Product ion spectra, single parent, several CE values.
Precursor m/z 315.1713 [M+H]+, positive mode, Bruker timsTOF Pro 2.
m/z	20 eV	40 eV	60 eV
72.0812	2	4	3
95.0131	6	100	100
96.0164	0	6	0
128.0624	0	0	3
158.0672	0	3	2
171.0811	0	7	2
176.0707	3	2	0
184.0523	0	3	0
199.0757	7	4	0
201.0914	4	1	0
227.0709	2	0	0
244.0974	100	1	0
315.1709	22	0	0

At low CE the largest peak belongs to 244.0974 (C14H14NO3+); by high CE, 95.0131 (C5H3O2+) is largest.
Fragments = 244.0974 C14H14NO3+; 95.0131 C5H3O2+
Formula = C18H22N2O3
Smiles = c1cc(OC)cc(C(CNC(=O)c2ccco2)N2CCCC2)c1
